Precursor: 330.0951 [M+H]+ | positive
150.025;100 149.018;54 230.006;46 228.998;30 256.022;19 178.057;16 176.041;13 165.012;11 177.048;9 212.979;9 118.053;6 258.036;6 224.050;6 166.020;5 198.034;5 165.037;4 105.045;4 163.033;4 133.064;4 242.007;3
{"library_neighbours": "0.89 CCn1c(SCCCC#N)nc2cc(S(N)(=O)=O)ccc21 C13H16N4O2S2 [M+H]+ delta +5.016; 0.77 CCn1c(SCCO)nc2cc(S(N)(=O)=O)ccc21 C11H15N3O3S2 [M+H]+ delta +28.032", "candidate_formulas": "C13H16F5NOS (+1.7 ppm), C11H24NO4PS2 (-1.9 ppm), C13H19N3O3S2 (+3.2 ppm), C9H19N3O8S (-4.4 ppm); 67 CHNOPSFCl formulas within 10 ppm", "formula": "C13H19N3O3S2", "smiles": "CCn1c(SCC(C)(C)O)nc2cc(S(N)(=O)=O)ccc21", "instrument": "Bruker timsTOF Pro 2", "collision_energy": "60 eV", "ccs": "179.0"}
